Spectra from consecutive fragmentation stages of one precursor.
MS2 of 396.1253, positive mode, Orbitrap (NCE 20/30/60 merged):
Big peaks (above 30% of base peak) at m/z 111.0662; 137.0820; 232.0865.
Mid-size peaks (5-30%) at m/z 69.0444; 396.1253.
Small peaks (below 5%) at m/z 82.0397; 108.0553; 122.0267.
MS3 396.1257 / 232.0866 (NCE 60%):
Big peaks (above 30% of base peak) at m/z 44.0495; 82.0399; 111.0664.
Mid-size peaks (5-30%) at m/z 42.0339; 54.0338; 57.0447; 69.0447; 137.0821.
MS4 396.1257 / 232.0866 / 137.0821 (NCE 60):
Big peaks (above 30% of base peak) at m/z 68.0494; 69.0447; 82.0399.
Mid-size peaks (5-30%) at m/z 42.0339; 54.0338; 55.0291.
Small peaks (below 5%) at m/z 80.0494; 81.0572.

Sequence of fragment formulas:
C17H23ClN5O2S+, minus C10H9Cl gives C7H14N5O2S+, minus CH5NO2S gives C6H9N4+
adduct	[M+H]+
formula	C17H22ClN5O2S
smiles	CC(NS(C)(=O)=O)c1nnc(N2CC=C(c3cccc(Cl)c3)CC2)n1C
